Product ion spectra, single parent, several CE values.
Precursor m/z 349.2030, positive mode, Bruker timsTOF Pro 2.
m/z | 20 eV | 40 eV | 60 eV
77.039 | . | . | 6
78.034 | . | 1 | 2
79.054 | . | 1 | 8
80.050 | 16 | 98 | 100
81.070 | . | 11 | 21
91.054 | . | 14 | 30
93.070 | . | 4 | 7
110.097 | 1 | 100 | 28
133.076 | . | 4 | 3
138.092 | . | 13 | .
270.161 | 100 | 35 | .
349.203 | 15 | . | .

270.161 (C16H20N3O+) dominates at low energy and 80.050 (C5H6N+) at high energy.
ADDUCT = [M+H]+
FRAGMENTS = 270.161 C16H20N3O+; 110.097 C7H12N+; 91.054 C7H7+; 81.070 C6H9+; 80.050 C5H6N+
FORMULA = C21H24N4O
SMILES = c1ccc(Cc2noc(C34CCCC3CN(Cc3cc[nH]c3)C4)n2)cc1
